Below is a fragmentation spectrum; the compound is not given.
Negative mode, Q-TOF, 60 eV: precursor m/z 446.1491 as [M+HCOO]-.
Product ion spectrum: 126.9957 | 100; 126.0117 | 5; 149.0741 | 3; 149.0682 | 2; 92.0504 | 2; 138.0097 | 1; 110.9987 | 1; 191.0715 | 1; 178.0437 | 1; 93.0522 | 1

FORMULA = C21H24ClN3O3
SMILES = O=C(CN1CCC(NC(=O)COc2ccc(Cl)cc2)CC1)Nc1ccccc1
